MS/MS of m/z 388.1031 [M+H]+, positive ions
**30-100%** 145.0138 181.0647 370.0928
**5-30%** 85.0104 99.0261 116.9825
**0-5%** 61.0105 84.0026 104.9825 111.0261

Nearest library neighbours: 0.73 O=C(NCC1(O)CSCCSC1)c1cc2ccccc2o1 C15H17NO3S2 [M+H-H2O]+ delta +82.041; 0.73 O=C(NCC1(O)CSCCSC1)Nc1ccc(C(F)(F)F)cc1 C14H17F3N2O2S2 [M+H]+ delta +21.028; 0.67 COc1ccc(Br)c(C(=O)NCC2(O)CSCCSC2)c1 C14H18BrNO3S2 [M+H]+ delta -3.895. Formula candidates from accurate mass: C17H17ClF3N3O2 (-0.8 ppm), C19H17NO8 (+1.1 ppm), C20H21NO3S2 (-1.2 ppm); 75 CHNOPSFCl formulas within 5 ppm. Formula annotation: C20H21NO3S2. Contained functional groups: amide; alcohol; thioether; benzene ring. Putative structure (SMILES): O=C(NCC1(O)CSCCSC1)C1c2ccccc2Oc2ccccc21. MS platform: Orbitrap ID-X. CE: NCE 15/20/60 merged.
